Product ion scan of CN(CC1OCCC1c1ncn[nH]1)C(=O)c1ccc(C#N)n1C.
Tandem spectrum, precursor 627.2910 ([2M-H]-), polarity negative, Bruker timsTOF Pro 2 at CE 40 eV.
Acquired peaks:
120.054; 6%
120.056; 4% [C6H6N3-]
120.060; 4%
162.067; 21% [C8H8N3O-]
313.142; 100% [C15H17N6O2-]
Ion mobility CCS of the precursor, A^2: 244.5
